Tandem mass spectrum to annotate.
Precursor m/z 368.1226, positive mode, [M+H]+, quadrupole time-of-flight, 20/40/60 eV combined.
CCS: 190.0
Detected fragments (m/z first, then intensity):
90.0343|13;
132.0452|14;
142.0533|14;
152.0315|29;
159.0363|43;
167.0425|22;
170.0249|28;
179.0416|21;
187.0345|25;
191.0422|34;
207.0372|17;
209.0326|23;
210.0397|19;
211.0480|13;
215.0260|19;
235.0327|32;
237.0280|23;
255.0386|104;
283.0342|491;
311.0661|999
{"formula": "C17H16F3N3O3", "smiles": "CCOC(=O)c1cnn(-c2ccc(C(=O)NC3CC3)cc2)c1C(F)(F)F"}
